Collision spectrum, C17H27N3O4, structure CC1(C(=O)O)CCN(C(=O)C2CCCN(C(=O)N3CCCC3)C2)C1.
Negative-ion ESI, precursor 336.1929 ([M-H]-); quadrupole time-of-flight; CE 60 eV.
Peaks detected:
mass/charge: 80.050; 81.035; 96.046; 98.063; 108.046; 110.062; 128.071; 139.089; 166.123; 181.137; 194.130; 224.138
Abund: 143; 88; 279; 126; 237; 529; 999; 183; 103; 441; 83; 143
